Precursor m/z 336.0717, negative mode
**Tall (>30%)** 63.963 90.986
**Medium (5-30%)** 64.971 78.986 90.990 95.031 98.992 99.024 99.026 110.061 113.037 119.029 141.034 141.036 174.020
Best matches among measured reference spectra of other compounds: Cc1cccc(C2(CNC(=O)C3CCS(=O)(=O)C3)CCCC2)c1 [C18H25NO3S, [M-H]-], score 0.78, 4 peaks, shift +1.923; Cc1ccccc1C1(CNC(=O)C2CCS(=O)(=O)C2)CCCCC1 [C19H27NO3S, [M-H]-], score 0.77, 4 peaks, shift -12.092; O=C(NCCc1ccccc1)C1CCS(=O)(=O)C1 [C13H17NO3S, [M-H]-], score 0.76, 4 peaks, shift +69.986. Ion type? [M-H]-. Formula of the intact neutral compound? C16H16FNO4S. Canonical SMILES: O=C(NCC1CCS(=O)(=O)C1)c1ccc(-c2ccccc2F)o1. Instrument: Bruker timsTOF Pro 2. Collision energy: 60 eV. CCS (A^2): 180.7.
